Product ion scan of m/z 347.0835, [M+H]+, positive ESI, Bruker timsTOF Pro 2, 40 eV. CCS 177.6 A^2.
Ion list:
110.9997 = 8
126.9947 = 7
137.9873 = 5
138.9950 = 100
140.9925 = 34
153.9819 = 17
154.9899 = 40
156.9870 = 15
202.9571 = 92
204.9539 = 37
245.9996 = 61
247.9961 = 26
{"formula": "C14H19ClN2O4S", "name": "4-chloro-N,N-dimethyl-3-(2-methylmorpholine-4-carbonyl)benzene-1-sulfonamide", "smiles": "CC1CN(C(=O)c2cc(S(=O)(=O)N(C)C)ccc2Cl)CCO1"}
